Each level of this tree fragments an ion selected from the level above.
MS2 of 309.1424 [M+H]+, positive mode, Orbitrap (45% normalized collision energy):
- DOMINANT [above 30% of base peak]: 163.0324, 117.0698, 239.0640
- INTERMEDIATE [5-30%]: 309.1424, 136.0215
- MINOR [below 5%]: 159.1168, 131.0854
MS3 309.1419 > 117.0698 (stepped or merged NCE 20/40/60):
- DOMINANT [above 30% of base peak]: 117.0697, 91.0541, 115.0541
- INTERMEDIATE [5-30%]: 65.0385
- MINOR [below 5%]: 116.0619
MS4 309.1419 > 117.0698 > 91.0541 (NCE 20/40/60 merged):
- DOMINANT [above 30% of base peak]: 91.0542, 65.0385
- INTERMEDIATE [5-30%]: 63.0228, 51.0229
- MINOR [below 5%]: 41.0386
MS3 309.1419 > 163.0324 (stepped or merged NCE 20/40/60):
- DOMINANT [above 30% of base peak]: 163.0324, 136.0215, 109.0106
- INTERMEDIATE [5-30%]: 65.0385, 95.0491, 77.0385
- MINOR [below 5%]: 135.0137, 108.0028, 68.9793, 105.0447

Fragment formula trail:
C19H21N2S+ -(C10H12N2S)-> C9H9+ -(C2H2)-> C7H7+
C19H21N2S+ -(C11H14)-> C8H7N2S+
1. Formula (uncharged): C19H20N2S
2. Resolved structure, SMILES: c1ccccc1C1N=C2Sc3ccccc3N2CC1C(C)C
